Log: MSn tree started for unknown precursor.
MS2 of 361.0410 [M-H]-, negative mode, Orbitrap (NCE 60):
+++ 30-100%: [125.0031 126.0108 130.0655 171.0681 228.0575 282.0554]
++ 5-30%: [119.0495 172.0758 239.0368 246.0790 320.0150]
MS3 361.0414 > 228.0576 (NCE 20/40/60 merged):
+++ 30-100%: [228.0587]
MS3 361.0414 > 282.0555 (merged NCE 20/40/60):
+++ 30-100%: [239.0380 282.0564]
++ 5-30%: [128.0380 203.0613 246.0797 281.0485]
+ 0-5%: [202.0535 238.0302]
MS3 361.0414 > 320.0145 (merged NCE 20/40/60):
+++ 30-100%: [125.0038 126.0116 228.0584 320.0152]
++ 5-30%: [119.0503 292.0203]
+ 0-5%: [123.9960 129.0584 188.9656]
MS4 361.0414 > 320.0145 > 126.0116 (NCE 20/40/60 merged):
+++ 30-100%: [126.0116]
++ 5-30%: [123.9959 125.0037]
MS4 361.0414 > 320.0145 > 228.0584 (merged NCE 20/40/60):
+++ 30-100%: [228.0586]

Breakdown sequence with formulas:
C17H14ClN2O3S- -(C2H3N)-> C15H11ClNO3S- -(C9H6O3S)-> C6H5ClN-
{"formula": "C17H15ClN2O3S", "smiles": "Cc1noc(C)c1-c1ccc(S(=O)(=O)Nc2ccc(Cl)cc2)cc1", "name": "N-(4-CHLOROPHENYL)-4-(3,5-DIMETHYL-1,2-OXAZOL-4-YL)BENZENE-1-SULFONAMIDE"}
